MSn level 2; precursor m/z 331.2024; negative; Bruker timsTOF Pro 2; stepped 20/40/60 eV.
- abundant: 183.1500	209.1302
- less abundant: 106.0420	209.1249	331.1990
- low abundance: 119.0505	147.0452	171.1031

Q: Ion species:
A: [M-H]-
Q: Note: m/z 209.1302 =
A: C11H17N2O2-
Q: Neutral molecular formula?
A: C19H28N2O3
Q: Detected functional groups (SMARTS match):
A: amide; methoxy; benzene ring
Q: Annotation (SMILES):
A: CCCNC(=O)C1(NC(=O)Cc2ccccc2OC)CCCCC1
Q: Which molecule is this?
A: 1-[2-(2-methoxyphenyl)acetamido]-N-propylcyclohexane-1-carboxamide
